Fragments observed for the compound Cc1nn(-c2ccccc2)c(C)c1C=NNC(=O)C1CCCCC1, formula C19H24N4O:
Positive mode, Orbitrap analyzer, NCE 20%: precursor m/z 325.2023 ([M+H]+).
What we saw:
ion 325.2020: 100 C19H25N4O+, ion 215.1292: 18 C12H15N4+, ion 198.1026: 7 C12H12N3+, ion 83.0853: 3 C6H11+
